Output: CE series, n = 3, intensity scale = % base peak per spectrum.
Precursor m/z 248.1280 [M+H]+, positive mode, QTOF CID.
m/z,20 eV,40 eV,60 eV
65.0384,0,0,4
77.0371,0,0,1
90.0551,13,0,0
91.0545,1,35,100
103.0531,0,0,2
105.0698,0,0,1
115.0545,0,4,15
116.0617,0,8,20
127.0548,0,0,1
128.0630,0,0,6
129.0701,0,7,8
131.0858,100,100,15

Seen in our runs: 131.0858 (C10H11+) tops the low-energy scan, 91.0545 (C7H7+) tops the high-energy scan.
Formula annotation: C14H17NO3. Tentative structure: COC(=O)CNC(=O)C1CCCc2ccccc21.
